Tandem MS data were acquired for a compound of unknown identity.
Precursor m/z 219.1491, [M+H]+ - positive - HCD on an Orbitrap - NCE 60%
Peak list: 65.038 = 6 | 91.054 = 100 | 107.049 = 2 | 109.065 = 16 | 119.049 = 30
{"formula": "C13H18N2O", "name": "1-(2-METHYLBENZOYL)PIPERIDIN-4-AMINE", "smiles": "Cc1ccccc1C(=O)N1CCC(N)CC1"}
